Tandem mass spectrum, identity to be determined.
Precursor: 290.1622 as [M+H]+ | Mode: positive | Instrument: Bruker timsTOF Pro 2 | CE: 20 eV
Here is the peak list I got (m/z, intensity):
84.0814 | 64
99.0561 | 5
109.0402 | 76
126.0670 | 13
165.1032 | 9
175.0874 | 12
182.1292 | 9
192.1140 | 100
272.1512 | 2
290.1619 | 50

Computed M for [M+H]+: 290.1622 - 1.0073 = 289.1549
10 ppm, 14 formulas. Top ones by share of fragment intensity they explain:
C11H20FN5O3 -0.3 ppm, 100%
C12H24N3O3P -2.1 ppm, 100%
C14H19N5O2 +3.6 ppm, 100%
C9H20ClN9 +6.6 ppm, 93%
C9H17F2N9 -8.9 ppm, 86%
Coverage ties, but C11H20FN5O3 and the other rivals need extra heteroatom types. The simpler C14H19N5O2 is right (+3.6 ppm; RDBE 8).
MS2 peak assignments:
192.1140 C10H14N3O+, loss of C4H6N2O
182.1292 C9H16N3O+, loss of C5H4N2O
175.0874 C10H11N2O+, loss of C4H9N3O
165.1032 C9H13N2O+, loss of C5H7N3O
126.0670 C5H8N3O+, loss of C9H12N2O
109.0402 C5H5N2O+, loss of C9H15N3O
99.0561 C4H7N2O+, loss of C10H13N3O
84.0814 C5H10N+, loss of C9H10N4O2
Putative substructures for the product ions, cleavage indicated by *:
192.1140 *C1CCCC1NC(=O)c1n[nH]cc1C
182.1292 *NC1CCCC1Oc1cnn(C)c1
165.1032 *C1CCCC1Oc1cnn(C)c1
126.0670 *NC(=O)c1n[nH]cc1C
We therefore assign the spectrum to Cc1c[nH]nc1C(=O)NC1CCCC1Oc1cnn(C)c1, a compound of formula C14H19N5O2.
